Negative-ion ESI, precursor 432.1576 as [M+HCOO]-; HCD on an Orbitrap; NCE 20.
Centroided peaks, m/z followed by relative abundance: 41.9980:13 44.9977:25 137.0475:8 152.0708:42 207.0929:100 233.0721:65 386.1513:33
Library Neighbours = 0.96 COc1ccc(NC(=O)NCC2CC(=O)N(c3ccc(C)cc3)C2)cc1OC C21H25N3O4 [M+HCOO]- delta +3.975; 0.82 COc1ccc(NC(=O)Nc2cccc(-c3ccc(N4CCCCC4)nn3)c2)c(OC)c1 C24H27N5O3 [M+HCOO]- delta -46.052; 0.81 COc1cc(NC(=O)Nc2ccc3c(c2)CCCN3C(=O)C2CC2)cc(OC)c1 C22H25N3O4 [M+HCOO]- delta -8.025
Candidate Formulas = C20H22FN3O4 (-0.1 ppm), C13H30N3O6PS (+0.3 ppm), C11H24F2N7O4P (-0.4 ppm), C20H28ClF2NS (-1.3 ppm); 51 CHNOPSFCl formulas within 5 ppm
Formula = C20H22FN3O4
Neutral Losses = CH2O2 (formic acid from the adduct) to 386.1513
Smiles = COc1cccc(NC(=O)NCC2CC(=O)N(c3ccc(F)cc3)C2)c1OC
